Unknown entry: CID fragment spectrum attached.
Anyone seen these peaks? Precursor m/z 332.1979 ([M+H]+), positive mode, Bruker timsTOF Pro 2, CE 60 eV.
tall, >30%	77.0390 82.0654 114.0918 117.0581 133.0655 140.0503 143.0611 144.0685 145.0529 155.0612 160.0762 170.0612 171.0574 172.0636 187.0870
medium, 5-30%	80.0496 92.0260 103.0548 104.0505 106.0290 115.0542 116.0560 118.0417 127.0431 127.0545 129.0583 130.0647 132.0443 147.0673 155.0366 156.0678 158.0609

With [M+H]+ as the ion type, we get M = 332.1979 - 1.0073 = 331.1906.
Mass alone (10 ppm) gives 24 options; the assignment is C18H25N3O3, error +3.1 ppm, RDBE 8.
The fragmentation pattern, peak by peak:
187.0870 C11H11N2O+, loss of C7H15NO2
172.0636 C10H8N2O+, loss of C8H18NO2
170.0612 C11H8NO+, loss of C7H18N2O2
155.0612 C10H7N2+, loss of C8H19NO3
144.0685 C9H8N2+, loss of C9H18NO3
143.0611 C9H7N2+, loss of C9H19NO3
140.0503 C10H6N+, loss of C8H20N2O3
114.0918 C6H12NO+, loss of C12H14N2O2
82.0654 C5H8N+, loss of C13H18N2O3
Here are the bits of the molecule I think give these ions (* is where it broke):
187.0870 *Cc1c[nH]nc1-c1ccc(OC)cc1
172.0636 *c1c[nH]nc1-c1ccc(OC)cc1
155.0612 *Cc1c[nH]nc1-c1ccc(*)cc1
144.0685 *c1ccc(-c2n[nH]cc2*)cc1
Verdict: C1C(OC)CN(Cc2c[nH]nc2-c2ccc(OC)cc2)C1COC (formula C18H25N3O3).
